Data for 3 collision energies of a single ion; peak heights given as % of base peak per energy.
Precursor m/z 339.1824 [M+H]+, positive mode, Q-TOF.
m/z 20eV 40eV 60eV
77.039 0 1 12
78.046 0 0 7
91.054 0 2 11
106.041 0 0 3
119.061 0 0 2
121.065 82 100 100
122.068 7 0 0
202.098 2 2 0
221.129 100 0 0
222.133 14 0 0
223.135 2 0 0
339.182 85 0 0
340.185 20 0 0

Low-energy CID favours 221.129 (C12H17N2O2+), whereas high-energy CID favours 121.065 (C8H9O+).
Q: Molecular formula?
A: C19H22N4O2
Q: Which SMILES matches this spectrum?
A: COc1ccc(CNC(=O)NCCCn2cnc3ccccc32)cc1
